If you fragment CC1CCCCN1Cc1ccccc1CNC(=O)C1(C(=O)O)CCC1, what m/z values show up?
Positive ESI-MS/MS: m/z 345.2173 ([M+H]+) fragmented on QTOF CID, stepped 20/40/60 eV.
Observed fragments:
345.218 999 C20H29N2O3+
301.228 362 C19H29N2O+
228.103 60 C14H14NO2+
219.186 76 C14H23N2+
202.160 105 C14H20N+
202.123 94 C13H16NO+
200.108 60 C13H14NO+
146.061 89 C9H8NO+
120.081 551 C8H10N+
118.066 121 C8H8N+
105.070 63 C8H9+
100.113 36 C6H14N+
99.045 41 C5H7O2+
93.070 91 C7H9+
91.055 52 C7H7+
83.050 74 C5H7O+
Collision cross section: 180.0
